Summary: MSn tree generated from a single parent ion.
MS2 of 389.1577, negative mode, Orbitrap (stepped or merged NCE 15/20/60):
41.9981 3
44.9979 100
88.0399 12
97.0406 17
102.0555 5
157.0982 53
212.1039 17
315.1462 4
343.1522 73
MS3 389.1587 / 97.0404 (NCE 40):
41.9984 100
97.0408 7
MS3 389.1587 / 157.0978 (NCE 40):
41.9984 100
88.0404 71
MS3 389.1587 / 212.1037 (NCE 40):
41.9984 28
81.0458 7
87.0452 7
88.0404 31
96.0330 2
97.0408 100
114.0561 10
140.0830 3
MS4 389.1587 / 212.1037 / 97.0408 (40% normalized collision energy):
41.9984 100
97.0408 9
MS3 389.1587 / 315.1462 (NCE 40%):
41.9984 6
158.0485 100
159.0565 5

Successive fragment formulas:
C17H21N6O5-, minus C10H8N4O3 gives C7H13N2O2-
Ionized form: [M+HCOO]-
What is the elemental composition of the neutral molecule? C16H20N6O3
Resolved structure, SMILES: COCC(=O)N1CCN(C(=O)Cn2nnnc2-c2ccccc2)CC1
